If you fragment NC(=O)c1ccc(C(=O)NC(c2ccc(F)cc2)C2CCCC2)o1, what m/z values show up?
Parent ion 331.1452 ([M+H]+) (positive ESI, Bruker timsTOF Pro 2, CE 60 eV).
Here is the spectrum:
peak_mz,abundance
83.0289,62
95.0129,58
109.0448,999
115.0549,23
138.0191,32
Collision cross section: 180.4
